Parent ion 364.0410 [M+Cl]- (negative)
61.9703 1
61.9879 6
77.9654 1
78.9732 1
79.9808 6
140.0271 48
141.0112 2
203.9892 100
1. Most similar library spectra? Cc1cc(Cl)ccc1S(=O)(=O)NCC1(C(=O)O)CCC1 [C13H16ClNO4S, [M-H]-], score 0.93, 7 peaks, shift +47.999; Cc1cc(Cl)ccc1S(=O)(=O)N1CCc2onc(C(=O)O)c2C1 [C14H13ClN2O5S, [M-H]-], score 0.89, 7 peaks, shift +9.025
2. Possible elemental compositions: C12H13ClF5N3 (-0.7 ppm), C12H16ClN5O2S (+0.8 ppm), C15H9F2N5O2 (-2.5 ppm), C10H21ClN3O3PS (-4.2 ppm), C11H21Cl2N3O2S (-4.7 ppm); 38 CHNOPSFCl formulas within 5 ppm
3. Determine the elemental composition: C12H16ClN5O2S
4. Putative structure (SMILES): Cc1cc(S(=O)(=O)NCc2nc(N(C)C)n[nH]2)ccc1Cl
5. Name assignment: 4-chloro-N-{[5-(dimethylamino)-4H-1,2,4-triazol-3-yl]methyl}-3-methylbenzene-1-sulfonamide
6. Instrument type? Orbitrap ID-X
7. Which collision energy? 60% (normalized)
